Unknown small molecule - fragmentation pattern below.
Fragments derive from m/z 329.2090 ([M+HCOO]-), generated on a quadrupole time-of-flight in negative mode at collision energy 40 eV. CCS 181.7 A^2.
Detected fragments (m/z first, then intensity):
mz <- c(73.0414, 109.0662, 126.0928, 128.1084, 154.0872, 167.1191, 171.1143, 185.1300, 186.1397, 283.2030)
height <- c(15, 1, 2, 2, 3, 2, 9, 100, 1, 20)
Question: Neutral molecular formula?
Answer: C15H28N2O3
Question: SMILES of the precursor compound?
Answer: CC(C)(C)CC(=O)NCC(=O)NC1CCCCC1CO
